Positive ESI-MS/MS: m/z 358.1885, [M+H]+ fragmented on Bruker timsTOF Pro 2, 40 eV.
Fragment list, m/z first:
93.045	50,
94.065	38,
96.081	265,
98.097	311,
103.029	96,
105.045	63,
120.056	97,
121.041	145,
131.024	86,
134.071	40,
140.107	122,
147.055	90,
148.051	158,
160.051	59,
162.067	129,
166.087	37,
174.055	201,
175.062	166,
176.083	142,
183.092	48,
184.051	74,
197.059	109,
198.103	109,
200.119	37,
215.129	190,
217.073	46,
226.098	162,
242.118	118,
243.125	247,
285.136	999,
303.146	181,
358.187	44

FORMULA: C18H23N5O3
SMILES: CC(=O)NC(c1nc(-c2ccc(C(=O)N(C)C)nc2)no1)C1CCCC1
